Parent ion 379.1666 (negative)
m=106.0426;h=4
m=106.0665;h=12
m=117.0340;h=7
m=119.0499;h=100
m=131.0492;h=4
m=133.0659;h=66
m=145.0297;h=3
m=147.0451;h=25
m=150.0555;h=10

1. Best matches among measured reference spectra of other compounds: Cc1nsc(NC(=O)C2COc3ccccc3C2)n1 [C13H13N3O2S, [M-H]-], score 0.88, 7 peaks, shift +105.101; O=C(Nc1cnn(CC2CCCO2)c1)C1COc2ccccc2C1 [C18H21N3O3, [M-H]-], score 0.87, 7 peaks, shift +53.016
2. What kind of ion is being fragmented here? [M-H]-
3. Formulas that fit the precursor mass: C12H28ClF3N6S (+0.5 ppm), C22H24N2O4 (+0.7 ppm), C18H28N4OS2 (+9.0 ppm); 84 CHNOPSFCl formulas within 10 ppm
4. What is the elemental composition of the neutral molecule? C22H24N2O4
5. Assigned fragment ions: 147.0451 C9H7O2-; 133.0659 C9H9O-; 131.0492 C9H7O-; 119.0499 C8H7O-; 117.0340 C8H5O-; 106.0665 C7H8N-; 106.0426 C7H6O-
6. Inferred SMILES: Cc1c(NC(=O)C2COc3ccccc3C2)cccc1C(=O)N1CCOCC1
7. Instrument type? Bruker timsTOF Pro 2
8. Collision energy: 60 eV
9. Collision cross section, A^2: 198.3
